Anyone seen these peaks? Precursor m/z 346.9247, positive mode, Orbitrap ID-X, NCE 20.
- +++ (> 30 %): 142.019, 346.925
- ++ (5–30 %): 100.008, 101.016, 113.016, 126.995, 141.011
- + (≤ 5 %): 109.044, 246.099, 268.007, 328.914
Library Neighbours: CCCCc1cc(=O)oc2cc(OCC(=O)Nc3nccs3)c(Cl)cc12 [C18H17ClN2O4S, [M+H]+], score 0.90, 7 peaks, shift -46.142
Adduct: [M+H]+
Formula: C11H8BrClN2O2S
Fragments: 142.019 C5H6N2OS+, 141.011 C5H5N2OS+, 113.016 C4H5N2S+, 101.016 C3H5N2S+, 100.008 C3H4N2S+
Smiles: c1c(Cl)ccc(OCC(=O)Nc2nccs2)c1Br
Name: 2-(2-bromo-4-chlorophenoxy)-N-(1,3-thiazol-2-yl)acetamide
